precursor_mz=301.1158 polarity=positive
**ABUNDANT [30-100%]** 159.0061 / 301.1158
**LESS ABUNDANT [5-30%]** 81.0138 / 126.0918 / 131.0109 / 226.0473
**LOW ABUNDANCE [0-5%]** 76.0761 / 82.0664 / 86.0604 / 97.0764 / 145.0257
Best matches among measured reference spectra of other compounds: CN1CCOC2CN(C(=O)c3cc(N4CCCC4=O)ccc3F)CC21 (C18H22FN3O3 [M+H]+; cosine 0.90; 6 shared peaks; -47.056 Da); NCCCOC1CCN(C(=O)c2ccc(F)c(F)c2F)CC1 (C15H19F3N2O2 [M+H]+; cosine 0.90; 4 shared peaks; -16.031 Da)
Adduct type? [M+H]+
Top-ranked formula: C14H15F3N2O2
Which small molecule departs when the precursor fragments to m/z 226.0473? C3H9NO
In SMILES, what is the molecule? N1(C(=O)c2c(F)ccc(F)c2F)CC2OCCN(C)C2C1
Instrument: Bruker timsTOF Pro 2
Collision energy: stepped 20/40/60 eV
Collision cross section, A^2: 158.6
